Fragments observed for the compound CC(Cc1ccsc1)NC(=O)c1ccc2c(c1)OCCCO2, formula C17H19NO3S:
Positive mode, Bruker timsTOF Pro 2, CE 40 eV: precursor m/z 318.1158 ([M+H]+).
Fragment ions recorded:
[177.055, 999] [C10H9O3+]
[97.011, 245] [C5H5S+]
[125.043, 161] [C7H9S+]
[149.024, 145] [C8H5O3+]
[137.024, 51] [C7H5O3+]
[151.076, 48] [C9H11O2+]
[121.029, 34] [C7H5O2+]
[149.060, 33] [C9H9O2+]
[93.070, 27] [C7H9+]
[121.065, 24] [C8H9O+]
